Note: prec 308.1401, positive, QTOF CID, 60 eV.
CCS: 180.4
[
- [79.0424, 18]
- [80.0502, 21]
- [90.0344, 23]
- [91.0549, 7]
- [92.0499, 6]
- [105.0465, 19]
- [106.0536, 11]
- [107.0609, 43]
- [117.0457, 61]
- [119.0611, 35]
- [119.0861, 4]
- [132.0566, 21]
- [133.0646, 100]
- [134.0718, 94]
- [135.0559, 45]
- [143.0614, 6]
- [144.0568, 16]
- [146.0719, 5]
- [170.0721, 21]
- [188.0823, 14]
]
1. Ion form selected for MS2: [M+H]+
2. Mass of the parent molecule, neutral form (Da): 307.1321
3. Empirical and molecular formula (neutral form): C18H17N3O2
4. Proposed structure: Cc1ccc2c(c1)CCC(c1nc(-c3cccnc3C)no1)O2
